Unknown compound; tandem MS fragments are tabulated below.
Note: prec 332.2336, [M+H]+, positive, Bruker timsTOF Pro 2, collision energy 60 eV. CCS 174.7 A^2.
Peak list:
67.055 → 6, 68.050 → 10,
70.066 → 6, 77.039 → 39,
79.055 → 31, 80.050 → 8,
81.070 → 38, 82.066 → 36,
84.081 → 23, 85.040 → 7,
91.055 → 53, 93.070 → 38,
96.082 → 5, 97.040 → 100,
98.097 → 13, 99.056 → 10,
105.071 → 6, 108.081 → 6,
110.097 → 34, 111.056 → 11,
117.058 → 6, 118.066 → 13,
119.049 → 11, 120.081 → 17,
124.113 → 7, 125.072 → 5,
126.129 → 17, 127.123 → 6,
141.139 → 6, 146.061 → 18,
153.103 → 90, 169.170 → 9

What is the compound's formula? C19H29N3O2. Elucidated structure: CC(C)N1C2CCC1CN(C(=O)NCc1ccccc1CO)CC2.
